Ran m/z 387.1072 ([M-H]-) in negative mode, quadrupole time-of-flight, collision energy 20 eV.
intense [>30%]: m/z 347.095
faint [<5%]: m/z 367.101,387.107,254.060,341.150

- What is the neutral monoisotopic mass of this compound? 388.1147
- Which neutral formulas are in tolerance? C19H15F3N4O2 (-0.6 ppm), C9H16F4N10OS (-5.3 ppm), C12H18FN8O4P (-7.2 ppm), C12H25ClN4O6S (-9.9 ppm); 159 CHNOPSFCl formulas within 10 ppm
- Molecular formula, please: C19H15F3N4O2
- Assign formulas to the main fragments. 367.101 C19H13F2N4O2-; 347.095 C19H12FN4O2-
- Which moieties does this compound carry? amide; benzene ring; pyrazole; aryl fluoride
- In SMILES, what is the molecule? Cc1[nH]nc(C(F)F)c1NC(=O)c1cccc(NC(=O)c2ccc(F)cc2)c1
